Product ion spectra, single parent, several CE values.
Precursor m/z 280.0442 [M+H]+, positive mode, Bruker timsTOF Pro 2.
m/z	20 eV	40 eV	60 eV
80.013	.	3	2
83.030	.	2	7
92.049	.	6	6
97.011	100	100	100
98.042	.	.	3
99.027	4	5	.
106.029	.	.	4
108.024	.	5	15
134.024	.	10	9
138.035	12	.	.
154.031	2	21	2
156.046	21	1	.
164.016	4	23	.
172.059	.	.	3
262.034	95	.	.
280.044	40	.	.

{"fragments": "262.034 C13H9FNO2S+; 156.046 C7H7FNO2+; 154.031 C7H5FNO2+; 138.035 C7H5FNO+; 134.024 C7H4NO2+; 108.024 C6H3FN+; 97.011 C5H5S+", "formula": "C13H10FNO3S", "smiles": "C(=O)(Cc1ccsc1)Nc1ccc(F)c(C(=O)O)c1"}
